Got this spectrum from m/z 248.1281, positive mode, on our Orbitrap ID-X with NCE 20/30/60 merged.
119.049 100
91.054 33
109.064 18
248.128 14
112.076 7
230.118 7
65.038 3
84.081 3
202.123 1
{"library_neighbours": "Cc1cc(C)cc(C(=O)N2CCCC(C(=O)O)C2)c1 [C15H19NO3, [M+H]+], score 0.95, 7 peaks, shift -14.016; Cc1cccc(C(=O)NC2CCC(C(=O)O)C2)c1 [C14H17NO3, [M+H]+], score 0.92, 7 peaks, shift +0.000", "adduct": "[M+H]+", "neutral_mass": "247.1208", "formula": "C14H17NO3", "fragments": "230.118 C14H16NO2+; 119.049 C8H7O+; 112.076 C6H10NO+; 91.054 C7H7+", "groups": "carboxylic acid, amide, benzene ring, piperidine", "smiles": "Cc1ccc(C(=O)N2CCCC(C(=O)O)C2)cc1"}
